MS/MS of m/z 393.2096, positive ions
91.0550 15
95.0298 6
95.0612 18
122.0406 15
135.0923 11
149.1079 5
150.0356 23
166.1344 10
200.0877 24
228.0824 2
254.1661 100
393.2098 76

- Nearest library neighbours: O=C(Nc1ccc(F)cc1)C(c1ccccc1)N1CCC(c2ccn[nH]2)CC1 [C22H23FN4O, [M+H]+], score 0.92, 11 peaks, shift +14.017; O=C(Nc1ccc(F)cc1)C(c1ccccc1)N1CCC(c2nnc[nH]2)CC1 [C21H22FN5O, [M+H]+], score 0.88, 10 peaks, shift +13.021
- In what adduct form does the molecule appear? [M+H]+
- Formula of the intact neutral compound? C23H25FN4O
- Assign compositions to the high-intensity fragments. 200.0877 C13H11FN+; 166.1344 C9H16N3+; 150.0356 C8H5FNO+; 149.1079 C9H13N2+; 122.0406 C7H5FN+; 95.0298 C6H4F+
- Precursor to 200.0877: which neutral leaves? C10H15N3O
- Assigned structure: Cn1cc(CC2CCN(C(C(=O)Nc3ccc(F)cc3)c3ccccc3)C2)cn1
- Compound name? N-(4-fluorophenyl)-2-{3-[(1-methyl-1H-pyrazol-4-yl)methyl]pyrrolidin-1-yl}-2-phenylacetamide
- Which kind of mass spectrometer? Bruker timsTOF Pro 2
- CE: stepped 20/40/60 eV
- CCS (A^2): 194.2
